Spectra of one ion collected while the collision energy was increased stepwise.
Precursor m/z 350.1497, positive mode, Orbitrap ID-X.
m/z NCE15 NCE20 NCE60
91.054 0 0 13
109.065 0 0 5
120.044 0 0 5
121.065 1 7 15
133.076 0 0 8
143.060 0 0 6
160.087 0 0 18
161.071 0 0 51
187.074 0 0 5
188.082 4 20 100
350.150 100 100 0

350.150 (C20H20N3O3+) is most intense at low collision energy but is overtaken by 188.082 (C10H10N3O+) at high collision energy.
adduct: [M+H]+
formula: C20H19N3O3
smiles: COc1ccccc1CCC(=O)Nc1cnc(-c2cccc(O)c2)nc1
